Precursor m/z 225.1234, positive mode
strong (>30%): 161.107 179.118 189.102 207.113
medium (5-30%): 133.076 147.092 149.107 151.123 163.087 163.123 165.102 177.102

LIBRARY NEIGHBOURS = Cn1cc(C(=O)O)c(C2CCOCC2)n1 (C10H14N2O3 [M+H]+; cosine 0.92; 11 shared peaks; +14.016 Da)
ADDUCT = [M+H]+
CANDIDATE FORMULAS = C11H16N2O3 (+0.1 ppm), C9H18F2N2S (+1.1 ppm), C6H17ClN6O (+4.0 ppm), C8H17FN2O4 (-5.0 ppm)
FORMULA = C11H16N2O3
FRAGMENTS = 207.113 C11H15N2O2+; 189.102 C11H13N2O+; 179.118 C10H15N2O+; 177.102 C10H13N2O+; 163.087 C9H11N2O+; 161.107 C10H13N2+; 151.123 C9H15N2+; 133.076 C8H9N2+
NEUTRAL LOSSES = H2O (water) to 207.113; H4O2 (two waters) to 189.102; CH2O2 (formic acid (or H2O + CO)) to 179.118
SMILES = CCn1cc(C(=O)O)c(C2CCOCC2)n1
INSTRUMENT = Orbitrap ID-X
COLLISION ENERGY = 30% (normalized)
